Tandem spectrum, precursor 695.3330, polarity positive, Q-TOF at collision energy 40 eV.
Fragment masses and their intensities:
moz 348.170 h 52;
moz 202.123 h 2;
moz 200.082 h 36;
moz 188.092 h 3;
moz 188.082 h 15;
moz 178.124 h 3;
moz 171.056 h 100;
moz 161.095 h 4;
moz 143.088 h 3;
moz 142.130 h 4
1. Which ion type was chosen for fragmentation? [2M+H]+
2. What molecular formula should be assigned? C21H21N3O2
3. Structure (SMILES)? O=C(NCC1CCOC1c1ccccc1)c1c[nH]nc1-c1ccccc1
